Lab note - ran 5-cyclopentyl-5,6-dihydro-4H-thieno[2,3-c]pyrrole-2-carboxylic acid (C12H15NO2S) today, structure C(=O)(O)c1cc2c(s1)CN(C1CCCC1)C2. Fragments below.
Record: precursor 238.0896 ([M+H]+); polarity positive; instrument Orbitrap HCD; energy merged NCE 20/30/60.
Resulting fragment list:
mz,intensity
65.038,6
67.054,6
69.070,8
84.081,8
95.049,4
99.026,12
111.026,5
127.021,13
143.016,5
155.016,100
170.027,4
238.089,26
